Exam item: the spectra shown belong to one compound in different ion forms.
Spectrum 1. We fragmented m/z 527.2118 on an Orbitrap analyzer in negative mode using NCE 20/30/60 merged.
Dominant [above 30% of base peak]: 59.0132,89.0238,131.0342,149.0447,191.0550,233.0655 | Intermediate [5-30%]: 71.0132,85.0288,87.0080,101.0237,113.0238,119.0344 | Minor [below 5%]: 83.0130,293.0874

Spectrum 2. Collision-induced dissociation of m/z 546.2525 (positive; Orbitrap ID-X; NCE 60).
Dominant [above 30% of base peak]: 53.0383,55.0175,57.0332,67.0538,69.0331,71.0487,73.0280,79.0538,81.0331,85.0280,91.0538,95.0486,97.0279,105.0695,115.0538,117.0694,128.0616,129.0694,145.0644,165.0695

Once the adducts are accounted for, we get 528.2191 from 527.2118 as [M-H]-, 528.2187 from 546.2525 as [M+NH4]+.
{"formula": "C25H36O12", "fragments": "from the [M-H]- precursor, 233.0655 C9H13O7-, 191.0550 C7H11O6-, 149.0447 C5H9O5-, 89.0238 C3H5O3-, 59.0132 C2H3O2-", "smiles": "OCC=CC#CC#CC=CCCC(CCO)OC1OC(CO)C(O)C(O)C1OC1OCC(O)C(O)C1O", "name": "Coreoside b"}
